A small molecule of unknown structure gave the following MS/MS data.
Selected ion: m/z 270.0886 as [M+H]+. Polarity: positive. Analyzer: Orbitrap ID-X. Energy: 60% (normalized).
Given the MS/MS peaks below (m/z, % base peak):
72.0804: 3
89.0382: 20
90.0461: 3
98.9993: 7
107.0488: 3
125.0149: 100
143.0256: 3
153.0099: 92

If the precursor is [M+H]+, then M = 270.0886 - 1.0073 = 269.0813 Da.
Within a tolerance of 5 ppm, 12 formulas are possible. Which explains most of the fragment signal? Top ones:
C11H12FN3O4 +0.5 ppm, 99%
C12H16NO4P -1.4 ppm, 100%
C13H16ClNO3 -2.0 ppm, 100%
C6H13ClFN7O2 +3.7 ppm, 100%
C8H13F2N3O5 -3.7 ppm, 44%
Product-ion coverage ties C13H16ClNO3 with C12H16NO4P; formula assigned as C13H16ClNO3 (-2.0 ppm, RDBE 6).
Reading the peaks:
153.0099 C8H6ClO+, loss of C5H11NO2
125.0149 C7H6Cl+, loss of C6H11NO3; chlorobenzyl
90.0461 C7H6+, loss of C6H11ClNO3
89.0382 C7H5+, loss of C6H12ClNO3
These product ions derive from c1cc(C(=O)N(C)C(CC)C(=O)O)c(Cl)cc1C, molecular formula C13H16ClNO3.
